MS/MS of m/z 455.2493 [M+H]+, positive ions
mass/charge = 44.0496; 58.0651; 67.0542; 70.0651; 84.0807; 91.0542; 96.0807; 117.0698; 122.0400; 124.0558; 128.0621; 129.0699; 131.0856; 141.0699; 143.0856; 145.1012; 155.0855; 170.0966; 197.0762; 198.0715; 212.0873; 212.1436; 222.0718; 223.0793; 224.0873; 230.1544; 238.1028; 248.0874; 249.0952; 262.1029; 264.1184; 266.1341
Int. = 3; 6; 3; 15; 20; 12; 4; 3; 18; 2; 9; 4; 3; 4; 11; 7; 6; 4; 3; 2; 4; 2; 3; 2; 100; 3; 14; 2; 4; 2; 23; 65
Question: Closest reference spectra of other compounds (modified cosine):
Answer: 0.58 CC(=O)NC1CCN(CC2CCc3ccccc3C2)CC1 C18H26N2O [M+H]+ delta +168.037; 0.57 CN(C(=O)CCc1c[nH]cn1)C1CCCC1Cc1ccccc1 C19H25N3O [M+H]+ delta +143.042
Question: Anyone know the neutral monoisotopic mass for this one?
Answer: 454.2420
Question: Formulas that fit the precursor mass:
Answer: C30H31FN2O (0.0 ppm), C22H35FN4O3S (+1.4 ppm), C21H34N4O7 (-1.6 ppm), C20H37F2N2O5P (+2.7 ppm), C20H32F2N8S (-4.1 ppm); 62 CHNOPSFCl formulas within 5 ppm
Question: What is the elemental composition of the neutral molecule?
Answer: C30H31FN2O
Question: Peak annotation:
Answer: 266.1341 C18H17FN+, 264.1184 C18H15FN+, 224.0873 C15H11FN+
Question: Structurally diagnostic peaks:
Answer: 91.0542 = benzyl/tropylium; 84.0807 = tetrahydropyridinium (piperidine type)
Question: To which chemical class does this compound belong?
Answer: Substituted pyrroles
Question: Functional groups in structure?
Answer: tertiary amine; benzene ring; indole; piperidine; aryl fluoride
Question: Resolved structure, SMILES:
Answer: Fc1ccc(-n2cc(CCCCN3CCC4(CC3)OCc3ccccc34)c3ccccc32)cc1
Question: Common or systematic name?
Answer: Siramesine
Question: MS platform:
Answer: Orbitrap ID-X
Question: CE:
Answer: NCE 60
